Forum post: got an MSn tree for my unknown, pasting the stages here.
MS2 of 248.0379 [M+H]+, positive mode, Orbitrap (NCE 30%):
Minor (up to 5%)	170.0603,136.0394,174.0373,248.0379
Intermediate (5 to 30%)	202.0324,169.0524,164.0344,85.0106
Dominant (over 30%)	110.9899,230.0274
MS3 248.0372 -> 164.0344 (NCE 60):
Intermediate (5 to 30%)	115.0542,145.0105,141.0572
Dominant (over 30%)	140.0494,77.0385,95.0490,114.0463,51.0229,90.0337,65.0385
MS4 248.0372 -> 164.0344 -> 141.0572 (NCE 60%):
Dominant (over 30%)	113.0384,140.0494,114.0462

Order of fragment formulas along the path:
C12H10NO3S+ -(C4H4S)-> C8H6NO3+
Formula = C12H9NO3S
Smiles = c1cc(NC(=O)c2cccs2)cc(C(=O)O)c1
